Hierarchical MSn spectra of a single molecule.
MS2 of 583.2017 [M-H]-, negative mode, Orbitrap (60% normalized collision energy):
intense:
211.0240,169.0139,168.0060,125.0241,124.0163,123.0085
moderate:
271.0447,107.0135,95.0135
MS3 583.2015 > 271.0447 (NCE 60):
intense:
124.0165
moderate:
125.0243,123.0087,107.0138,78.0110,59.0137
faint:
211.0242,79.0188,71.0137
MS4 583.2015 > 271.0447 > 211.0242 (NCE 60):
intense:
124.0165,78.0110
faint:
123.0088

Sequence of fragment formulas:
C27H35O14- -(C16H24O6)-> C11H11O8- -(C2H4O2)-> C9H7O6-
Formula: C27H36O14
Class: Benzoic acids and derivatives
Smiles: CC(C)(O)C=C1C(=O)C(C)(C)C(=O)C(C)(C)C1(O)OC1OC(COC(=O)c2cc(O)c(O)c(O)c2)C(O)C(O)C1O
